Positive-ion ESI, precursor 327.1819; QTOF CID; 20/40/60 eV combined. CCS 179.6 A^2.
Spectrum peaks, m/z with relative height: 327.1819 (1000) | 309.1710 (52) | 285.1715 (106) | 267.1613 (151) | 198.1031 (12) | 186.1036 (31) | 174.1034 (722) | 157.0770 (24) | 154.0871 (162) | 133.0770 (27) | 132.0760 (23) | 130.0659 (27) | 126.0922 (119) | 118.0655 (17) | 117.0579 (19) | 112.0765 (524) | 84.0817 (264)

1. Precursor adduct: [M+H]+
2. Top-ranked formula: C18H22N4O2
3. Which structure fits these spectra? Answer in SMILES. n1c(NC(=O)C2CCCN(C(C)=O)C2)cc(C)n1-c1ccccc1
4. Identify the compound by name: 1-acetyl-N-(5-methyl-1-phenyl-1H-pyrazol-3-yl)piperidine-3-carboxamide
